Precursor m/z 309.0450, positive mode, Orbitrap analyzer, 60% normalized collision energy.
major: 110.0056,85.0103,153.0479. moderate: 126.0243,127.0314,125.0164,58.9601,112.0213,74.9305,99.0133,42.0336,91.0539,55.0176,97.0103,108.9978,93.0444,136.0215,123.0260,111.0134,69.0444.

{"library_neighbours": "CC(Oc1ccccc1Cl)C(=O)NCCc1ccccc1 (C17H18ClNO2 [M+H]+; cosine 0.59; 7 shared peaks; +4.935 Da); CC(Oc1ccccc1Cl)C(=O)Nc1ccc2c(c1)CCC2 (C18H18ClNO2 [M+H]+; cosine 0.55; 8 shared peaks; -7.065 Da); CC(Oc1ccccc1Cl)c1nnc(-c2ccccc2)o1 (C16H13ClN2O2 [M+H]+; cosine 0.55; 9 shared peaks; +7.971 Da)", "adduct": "[M+H]+", "formula": "C14H13ClN2O2S", "precursor_ion": "C14H14ClN2O2S+", "smiles": "CC(Oc1ccc(Cl)cc1)C(=O)NN=Cc1ccsc1", "name": "2-(4-chlorophenoxy)-N'-(3-thienylmethylene)propanohydrazide"}
